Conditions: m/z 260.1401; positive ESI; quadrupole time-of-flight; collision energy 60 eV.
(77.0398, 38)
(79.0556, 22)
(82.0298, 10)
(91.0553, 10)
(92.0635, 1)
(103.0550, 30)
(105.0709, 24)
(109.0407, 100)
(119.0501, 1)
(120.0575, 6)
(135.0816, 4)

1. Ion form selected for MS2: [M+H]+
2. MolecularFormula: C14H17N3O2
3. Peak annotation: 109.0407 C5H5N2O+; 105.0709 C8H9+; 103.0550 C8H7+; 79.0556 C6H7+; 77.0398 C6H5+
4. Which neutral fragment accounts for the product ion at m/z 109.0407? C9H13NO
5. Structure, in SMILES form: COc1ccccc1CCNC(=O)c1cn[nH]c1C
6. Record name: N-[2-(2-methoxyphenyl)ethyl]-5-methyl-1H-pyrazole-4-carboxamide
